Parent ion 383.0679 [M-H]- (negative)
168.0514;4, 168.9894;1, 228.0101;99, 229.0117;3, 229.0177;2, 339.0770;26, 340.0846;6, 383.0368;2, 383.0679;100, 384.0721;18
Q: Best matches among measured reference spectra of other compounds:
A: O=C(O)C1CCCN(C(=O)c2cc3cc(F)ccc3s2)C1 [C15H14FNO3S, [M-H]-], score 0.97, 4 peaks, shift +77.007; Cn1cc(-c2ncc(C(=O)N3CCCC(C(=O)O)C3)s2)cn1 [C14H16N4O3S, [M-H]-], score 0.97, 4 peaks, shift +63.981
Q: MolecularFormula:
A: C17H15F3N2O3S
Q: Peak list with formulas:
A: 339.0770 C16H14F3N2OS-; 228.0101 C10H5F3NS-
Q: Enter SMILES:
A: c1cc(-c2nc(C(=O)N3CCCC(C(=O)O)C3)cs2)cc(C(F)(F)F)c1
Q: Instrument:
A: Bruker timsTOF Pro 2
Q: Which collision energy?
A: stepped 20/40/60 eV
Q: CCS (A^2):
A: 197.9
